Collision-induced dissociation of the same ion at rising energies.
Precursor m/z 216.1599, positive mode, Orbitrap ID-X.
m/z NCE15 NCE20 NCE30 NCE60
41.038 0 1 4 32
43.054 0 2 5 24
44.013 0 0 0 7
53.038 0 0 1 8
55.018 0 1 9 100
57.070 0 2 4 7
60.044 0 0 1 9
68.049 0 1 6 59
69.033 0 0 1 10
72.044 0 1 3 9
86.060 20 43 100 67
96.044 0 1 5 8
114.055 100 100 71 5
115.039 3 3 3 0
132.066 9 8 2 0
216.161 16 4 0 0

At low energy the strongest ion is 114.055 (C5H8NO2+), but at high energy 55.018 (C3H3O+) outgrows it.
Q: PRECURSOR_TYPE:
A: [M+H]+
Q: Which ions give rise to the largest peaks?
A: 114.055 C5H8NO2+; 86.060 C4H8NO+; 69.033 C4H5O+; 68.049 C4H6N+; 55.018 C3H3O+; 43.054 C3H7+; 41.038 C3H5+
Q: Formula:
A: C11H21NO3
Q: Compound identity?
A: Hexaminolevulinate
Q: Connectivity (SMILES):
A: CCCCCCOC(=O)CCC(=O)CN
